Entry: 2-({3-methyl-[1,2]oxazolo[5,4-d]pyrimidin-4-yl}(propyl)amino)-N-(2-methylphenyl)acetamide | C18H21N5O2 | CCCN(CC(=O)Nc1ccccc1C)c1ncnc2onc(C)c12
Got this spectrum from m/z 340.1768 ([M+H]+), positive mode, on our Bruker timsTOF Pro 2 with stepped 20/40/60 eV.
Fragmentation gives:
ABUNDANT [>30%]: [162.067, 163.063, 176.083, 205.109, 233.104, 309.135, 340.177]
LESS ABUNDANT [5-30%]: [91.055, 107.025, 120.082, 136.052, 149.060, 151.062, 177.080, 283.156]
